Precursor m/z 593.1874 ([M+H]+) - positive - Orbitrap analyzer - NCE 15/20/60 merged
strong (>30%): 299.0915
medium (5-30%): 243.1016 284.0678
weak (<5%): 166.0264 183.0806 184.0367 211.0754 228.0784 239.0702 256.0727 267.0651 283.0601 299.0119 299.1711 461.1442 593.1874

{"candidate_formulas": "C28H32O14 (+1.5 ppm), C33H26ClFN6O2 (+1.9 ppm), C21H31F6N6O3PS (-3.2 ppm); 416 CHNOPSFCl formulas within 5 ppm", "formula": "C28H32O14", "class": "Isoflavonoid O-glycosides", "np_class": "Shikimates and Phenylpropanoids / Isoflavonoids / Isoflavones", "smiles": "COc1ccc(-c2coc3cc(OC4OC(COC5OCC(O)(CO)C5O)C(O)C(O)C4O)c(OC)cc3c2=O)cc1", "main_family": "Rutaceae"}
